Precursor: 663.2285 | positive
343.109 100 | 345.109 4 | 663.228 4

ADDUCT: [2M+Na]+
FORMULA: C16H20N2O3S
INSTRUMENT: Bruker timsTOF Pro 2
COLLISION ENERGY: 20 eV
CCS: 246.3
